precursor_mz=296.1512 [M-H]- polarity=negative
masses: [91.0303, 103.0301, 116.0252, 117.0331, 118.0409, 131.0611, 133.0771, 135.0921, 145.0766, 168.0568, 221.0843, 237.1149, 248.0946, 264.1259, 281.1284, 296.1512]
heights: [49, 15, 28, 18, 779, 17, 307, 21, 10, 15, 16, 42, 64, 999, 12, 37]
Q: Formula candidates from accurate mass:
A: C16H27NS2 (-0.1 ppm), C12H24FNO6 (-1.0 ppm), C16H19N5O (-1.6 ppm), C10H21F2N5O3 (-9.3 ppm); 18 CHNOPSFCl formulas within 10 ppm
Q: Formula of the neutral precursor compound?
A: C16H19N5O
Q: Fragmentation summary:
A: 264.1259 C15H14N5-; 133.0771 C8H9N2-; 118.0409 C6H4N3-
Q: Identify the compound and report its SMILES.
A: COC1CC(c2nc(C)c(C)[nH]2)N(c2ccc(C#N)nc2)C1
Q: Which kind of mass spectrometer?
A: Bruker timsTOF Pro 2
Q: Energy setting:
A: stepped 20/40/60 eV
Q: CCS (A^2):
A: 173.9
